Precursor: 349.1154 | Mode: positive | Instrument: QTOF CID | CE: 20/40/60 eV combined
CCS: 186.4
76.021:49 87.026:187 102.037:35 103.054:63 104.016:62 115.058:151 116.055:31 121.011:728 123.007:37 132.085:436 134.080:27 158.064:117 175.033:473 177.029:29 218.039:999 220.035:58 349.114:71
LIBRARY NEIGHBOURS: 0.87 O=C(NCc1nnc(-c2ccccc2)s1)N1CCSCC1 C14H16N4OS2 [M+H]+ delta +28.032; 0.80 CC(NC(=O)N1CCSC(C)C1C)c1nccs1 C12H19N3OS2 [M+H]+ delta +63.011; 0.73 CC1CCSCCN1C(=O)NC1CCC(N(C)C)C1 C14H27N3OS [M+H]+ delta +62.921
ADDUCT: [M+H]+
FORMULA: C16H20N4OS2
FRAGMENTS: 218.039 C10H8N3OS+; 175.033 C9H7N2S+; 132.085 C6H14NS+; 115.058 C6H11S+; 87.026 C4H7S+
GROUPS: urea; thioether; benzene ring
SMILES: CC1SCCN(C(=O)NCc2nnc(-c3ccccc3)s2)C1C
NAME: 2,3-dimethyl-N-[(5-phenyl-1,3,4-thiadiazol-2-yl)methyl]thiomorpholine-4-carboxamide
